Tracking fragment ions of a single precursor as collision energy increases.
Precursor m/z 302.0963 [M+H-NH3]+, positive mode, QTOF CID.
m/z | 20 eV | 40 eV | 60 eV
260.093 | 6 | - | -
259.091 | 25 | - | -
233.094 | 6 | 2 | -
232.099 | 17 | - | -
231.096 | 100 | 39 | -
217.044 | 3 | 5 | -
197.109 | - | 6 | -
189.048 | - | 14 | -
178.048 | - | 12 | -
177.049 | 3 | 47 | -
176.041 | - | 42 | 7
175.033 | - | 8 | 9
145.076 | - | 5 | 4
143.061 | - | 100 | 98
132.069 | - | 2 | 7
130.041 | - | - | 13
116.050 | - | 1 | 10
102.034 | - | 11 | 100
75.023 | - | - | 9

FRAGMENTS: 259.091 C14H15N2OS+, 231.096 C13H15N2S+, 189.048 C10H9N2S+, 177.049 C9H9N2S+, 176.041 C9H8N2S+, 143.061 C9H7N2+
FORMULA: C15H18N4O2S
SMILES: Cc1nc2ccccc2nc1SC(C(=O)NC(N)=O)C(C)C
